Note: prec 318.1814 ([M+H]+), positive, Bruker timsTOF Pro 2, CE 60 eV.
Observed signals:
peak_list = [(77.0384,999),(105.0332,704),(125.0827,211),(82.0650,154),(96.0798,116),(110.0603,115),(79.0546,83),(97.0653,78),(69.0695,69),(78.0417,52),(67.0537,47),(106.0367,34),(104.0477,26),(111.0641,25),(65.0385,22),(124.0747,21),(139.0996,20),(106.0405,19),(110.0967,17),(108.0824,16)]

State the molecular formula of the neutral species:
C17H23N3O3
Substructures:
alcohol, tertiary amine, benzene ring
Tentative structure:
c1(C(C)N(C)CC2(O)CCOCC2)nnc(-c2ccccc2)o1
